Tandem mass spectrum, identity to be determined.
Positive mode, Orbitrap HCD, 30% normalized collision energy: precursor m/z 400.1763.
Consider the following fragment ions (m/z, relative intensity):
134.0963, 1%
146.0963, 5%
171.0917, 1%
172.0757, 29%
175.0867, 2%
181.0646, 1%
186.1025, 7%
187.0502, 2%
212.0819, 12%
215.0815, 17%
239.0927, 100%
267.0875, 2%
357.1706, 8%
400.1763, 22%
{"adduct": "[M+H]+", "formula": "C23H21N5O2", "groups": "amide, benzene ring, pyrimidine", "smiles": "Cc1nc(-c2ccccc2)cc2nn(CC(=O)N3CCCc4ccccc43)c(=O)n12"}
